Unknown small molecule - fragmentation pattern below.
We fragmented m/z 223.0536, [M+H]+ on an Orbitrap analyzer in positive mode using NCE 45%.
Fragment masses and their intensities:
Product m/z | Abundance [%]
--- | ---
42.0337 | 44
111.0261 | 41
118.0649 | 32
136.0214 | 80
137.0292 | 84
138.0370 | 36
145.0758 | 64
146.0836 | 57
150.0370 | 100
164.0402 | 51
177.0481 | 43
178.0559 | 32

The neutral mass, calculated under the [M+H]+ assumption, is 223.0536 - 1.0073 = 222.0463 Da.
Within 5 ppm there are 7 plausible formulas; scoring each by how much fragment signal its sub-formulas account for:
C10H10N2O2S +0.1 ppm, 100%
C8H4F2N6 -1.0 ppm, 7%
C5H11ClN6S +4.0 ppm, 7%
The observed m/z 164.0402 matches C8H8N2S+, which is contained in C10H10N2O2S and absent from C8H4F2N6.
The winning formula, C10H10N2O2S, shows a +0.1 ppm deviation and RDBE 7.
Assigned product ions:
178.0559 C9H10N2S+, loss of CHO2
177.0481 C9H9N2S+, loss of formic acid (or H2O + CO) (CH2O2)
164.0402 C8H8N2S+, loss of C2H3O2
Proposed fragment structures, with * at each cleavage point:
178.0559 *c1cc(C)c(-c2cnn(C)c2)s1
177.0481 *c1cc(C)c(-c2cnn(C)c2)s1
Answer: 4-methyl-5-(1-methyl-1H-pyrazol-4-yl)thiophene-2-carboxylic acid; C10H10N2O2S; Cc1cc(C(=O)O)sc1-c1cnn(C)c1
